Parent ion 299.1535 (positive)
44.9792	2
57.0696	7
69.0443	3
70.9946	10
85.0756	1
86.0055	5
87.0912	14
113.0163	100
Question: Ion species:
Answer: [M+H]+
Question: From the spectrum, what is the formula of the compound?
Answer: C13H22N4O2S
Question: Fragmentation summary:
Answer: 113.0163 C4H5N2S+; 87.0912 C4H11N2+; 57.0696 C4H9+
Question: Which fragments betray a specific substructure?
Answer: 57.0696 = butyl cation
Question: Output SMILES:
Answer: C1CN(Cc2csc(N)n2)CCN1C(=O)OC(C)(C)C
Question: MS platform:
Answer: Orbitrap ID-X
Question: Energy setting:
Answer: NCE 60
